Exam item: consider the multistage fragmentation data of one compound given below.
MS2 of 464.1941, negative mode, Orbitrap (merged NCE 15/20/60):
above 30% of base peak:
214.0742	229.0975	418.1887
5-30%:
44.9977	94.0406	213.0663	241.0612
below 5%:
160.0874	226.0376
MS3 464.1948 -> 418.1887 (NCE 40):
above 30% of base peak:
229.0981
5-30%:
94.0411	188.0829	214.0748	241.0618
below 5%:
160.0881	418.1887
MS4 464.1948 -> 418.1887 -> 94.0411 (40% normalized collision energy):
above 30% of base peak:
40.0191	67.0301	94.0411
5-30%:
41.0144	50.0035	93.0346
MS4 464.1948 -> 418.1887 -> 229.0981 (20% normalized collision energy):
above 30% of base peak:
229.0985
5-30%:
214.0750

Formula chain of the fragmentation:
C24H26N5O5- -(CH2O2)-> C23H24N5O3- -(C19H20N2O3)-> C4H4N3-
C24H26N5O5- -(CH2O2)-> C23H24N5O3- -(C10H11N3O)-> C13H13N2O2-
1. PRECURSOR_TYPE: [M+HCOO]-
2. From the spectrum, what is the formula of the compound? C23H25N5O3
3. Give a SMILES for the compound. COc1cc(OC)cc(-c2cccc(NC(=O)C3CCN(c4cnccn4)CC3)n2)c1
